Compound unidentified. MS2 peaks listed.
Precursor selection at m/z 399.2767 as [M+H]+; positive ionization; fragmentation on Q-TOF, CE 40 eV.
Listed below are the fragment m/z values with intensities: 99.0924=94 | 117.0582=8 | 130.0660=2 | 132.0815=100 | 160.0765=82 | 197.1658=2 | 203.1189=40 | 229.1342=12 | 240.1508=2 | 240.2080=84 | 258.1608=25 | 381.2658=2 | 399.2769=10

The [M+H]+ assignment implies a neutral mass of 399.2767 - 1.0073 = 398.2694 Da.
10 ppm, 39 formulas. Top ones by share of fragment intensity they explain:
C23H34N4O2 +3.1 ppm, 100%
C18H35ClN8 +5.3 ppm, 90%
C16H31FN10O +7.0 ppm, 91%
C25H35FN2O -9.8 ppm, 76%
C19H30N10 +9.9 ppm, 82%
Most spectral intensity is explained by C23H34N4O2; it sits at +3.1 ppm with RDBE 9.
Fragment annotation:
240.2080 C13H26N3O+, loss of C10H9NO
203.1189 C12H15N2O+, loss of C11H20N2O
160.0765 C10H10NO+, loss of C13H25N3O
132.0815 C9H10N+, loss of C14H25N3O2
99.0924 C5H11N2+, loss of C18H24N2O2
Name: N-(4-methylcyclohexyl)-2-[4-(5,6,7,8-tetrahydroquinoline-8-carbonyl)piperazin-1-yl]acetamide; Formula: C23H34N4O2; SMILES: CC1CCC(NC(=O)CN2CCN(C(=O)C3CCCc4cccnc43)CC2)CC1
